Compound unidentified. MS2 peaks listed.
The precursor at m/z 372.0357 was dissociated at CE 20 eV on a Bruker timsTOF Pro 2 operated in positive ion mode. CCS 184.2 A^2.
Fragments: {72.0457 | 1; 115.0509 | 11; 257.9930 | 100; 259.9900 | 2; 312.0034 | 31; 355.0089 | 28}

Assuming [M+H]+, subtracting the adduct gives 372.0357 - 1.0073 = 371.0284 Da for the neutral.
Accurate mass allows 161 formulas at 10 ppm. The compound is C13H14ClN5O2S2 (+1.8 ppm, 9 rings plus double bonds).
Fragment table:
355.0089 C13H12ClN4O2S2+, loss of ammonia (H3N)
312.0034 C12H11ClN3OS2+, loss of CH4N2O
257.9930 C9H9ClN3S2+, loss of C4H6N2O2
115.0509 C4H7N2O2+, loss of C9H8ClN3S2
Conclusion: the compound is Cc1ccc(Nc2nnc(SCCC(=O)NC(N)=O)s2)cc1Cl, formula C13H14ClN5O2S2.
